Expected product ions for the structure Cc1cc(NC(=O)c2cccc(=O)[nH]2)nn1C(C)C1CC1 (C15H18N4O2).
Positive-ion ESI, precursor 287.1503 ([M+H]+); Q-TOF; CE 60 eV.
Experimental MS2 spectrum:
66.0347	22	C4H4N+
94.0294	100	C5H4NO+
98.0716	8	C4H8N3+
108.0562	28	C5H6N3+
112.0407	2
201.0770	4	C10H9N4O+
